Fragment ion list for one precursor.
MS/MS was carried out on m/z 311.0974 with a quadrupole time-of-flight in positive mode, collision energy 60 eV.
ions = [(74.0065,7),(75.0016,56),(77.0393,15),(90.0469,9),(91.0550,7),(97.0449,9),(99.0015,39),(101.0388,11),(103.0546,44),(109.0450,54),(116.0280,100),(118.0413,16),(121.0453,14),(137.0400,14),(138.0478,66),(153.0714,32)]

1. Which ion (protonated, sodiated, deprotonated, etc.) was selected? [M+H]+
2. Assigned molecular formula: C13H15FN4O2S
3. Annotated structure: c1(NC(=O)NC(C)c2ccc(OC)c(F)c2)nnc(C)s1
4. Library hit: 1-[1-(3-fluoro-4-methoxyphenyl)ethyl]-3-(5-methyl-1,3,4-thiadiazol-2-yl)urea
